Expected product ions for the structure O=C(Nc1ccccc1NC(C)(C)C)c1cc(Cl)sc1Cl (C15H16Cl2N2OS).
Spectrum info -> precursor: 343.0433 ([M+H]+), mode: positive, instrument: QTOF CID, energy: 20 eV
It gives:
178.9125 23,
268.9707 17,
286.9812 100,
343.0434 3
